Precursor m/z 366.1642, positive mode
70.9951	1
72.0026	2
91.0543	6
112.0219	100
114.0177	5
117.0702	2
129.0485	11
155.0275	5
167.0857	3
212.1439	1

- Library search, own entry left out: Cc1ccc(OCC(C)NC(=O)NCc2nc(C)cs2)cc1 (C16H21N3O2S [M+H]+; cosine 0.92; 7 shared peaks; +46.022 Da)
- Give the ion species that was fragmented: [M+H]+
- what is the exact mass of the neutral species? 365.1562
- Based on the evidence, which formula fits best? C21H23N3OS
- Major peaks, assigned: 167.0857 C13H11+; 155.0275 C6H7N2OS+; 129.0485 C5H9N2S+; 112.0219 C5H6NS+; 91.0543 C7H7+
- Which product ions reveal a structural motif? 91.0543 = benzyl/tropylium
- Degree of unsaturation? 12
- Translate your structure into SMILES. Cc1csc(CNC(=O)NCCC(c2ccccc2)c2ccccc2)n1
- MS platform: Bruker timsTOF Pro 2
- Energy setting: 40 eV
- Collision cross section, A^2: 190.9
